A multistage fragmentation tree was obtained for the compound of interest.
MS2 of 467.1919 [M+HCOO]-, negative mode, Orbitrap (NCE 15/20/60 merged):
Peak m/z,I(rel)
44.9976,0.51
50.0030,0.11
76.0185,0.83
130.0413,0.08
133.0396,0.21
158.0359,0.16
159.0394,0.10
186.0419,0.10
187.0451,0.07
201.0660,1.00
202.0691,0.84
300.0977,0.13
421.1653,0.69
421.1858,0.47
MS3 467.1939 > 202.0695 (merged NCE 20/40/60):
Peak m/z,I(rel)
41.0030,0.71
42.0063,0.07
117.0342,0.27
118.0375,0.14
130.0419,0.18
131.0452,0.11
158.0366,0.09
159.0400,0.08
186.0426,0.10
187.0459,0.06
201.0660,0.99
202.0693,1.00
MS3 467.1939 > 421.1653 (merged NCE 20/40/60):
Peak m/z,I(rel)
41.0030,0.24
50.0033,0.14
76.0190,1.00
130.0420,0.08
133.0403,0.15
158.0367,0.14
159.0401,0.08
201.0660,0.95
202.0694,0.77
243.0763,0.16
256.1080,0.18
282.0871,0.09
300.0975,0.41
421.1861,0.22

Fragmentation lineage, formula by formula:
C24H27N4O6- -(CH4NO)-> C23H23N3O5-
Q: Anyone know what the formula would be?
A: C23H26N4O4
Q: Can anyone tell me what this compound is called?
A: N-CYCLOHEPTYL-1-(4-METHOXYPHENYL)-3-METHYL-2,4-DIOXO-1H,2H,3H,4H-PYRIDO[2,3-D]PYRIMIDINE-6-CARBOXAMIDE
Q: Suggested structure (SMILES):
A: COc1ccc(-n2c(=O)n(C)c(=O)c3cc(C(=O)NC4CCCCCC4)cnc32)cc1
